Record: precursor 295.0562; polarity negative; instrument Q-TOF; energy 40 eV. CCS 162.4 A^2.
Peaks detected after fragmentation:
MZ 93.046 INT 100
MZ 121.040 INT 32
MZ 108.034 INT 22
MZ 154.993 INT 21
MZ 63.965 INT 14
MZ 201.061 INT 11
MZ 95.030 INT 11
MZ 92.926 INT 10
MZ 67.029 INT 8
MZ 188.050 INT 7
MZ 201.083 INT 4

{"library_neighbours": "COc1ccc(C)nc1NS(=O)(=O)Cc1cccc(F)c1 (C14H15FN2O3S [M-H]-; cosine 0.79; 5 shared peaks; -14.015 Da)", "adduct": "[M-H]-", "neutral_mass": "296.0631", "formula": "C13H13FN2O3S", "fragments": "154.993 C5H3N2O2S-; 121.040 C6H5N2O-; 95.030 C6H4F-", "groups": "methoxy, sulfonamide, benzene ring, pyridine, aryl fluoride", "name": "1-(3-fluorophenyl)-N-(3-methoxypyridin-2-yl)methanesulfonamide", "smiles": "c1cc(F)cc(CS(=O)(=O)Nc2ncccc2OC)c1"}
